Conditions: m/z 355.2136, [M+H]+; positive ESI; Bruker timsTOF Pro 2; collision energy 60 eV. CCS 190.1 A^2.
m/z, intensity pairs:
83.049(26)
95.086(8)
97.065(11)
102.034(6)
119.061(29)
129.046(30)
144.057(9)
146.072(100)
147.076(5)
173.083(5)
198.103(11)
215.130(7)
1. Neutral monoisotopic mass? 354.2056
2. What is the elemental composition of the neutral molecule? C20H26N4O2
3. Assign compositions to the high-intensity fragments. 146.072 C8H8N3+, 129.046 C8H5N2+, 83.049 C5H7O+
4. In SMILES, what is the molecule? CC(C(=O)Nc1nc2ccccc2nc1N1CCCC1)C1CCOCC1
5. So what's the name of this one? 2-(oxan-4-yl)-N-[3-(pyrrolidin-1-yl)quinoxalin-2-yl]propanamide
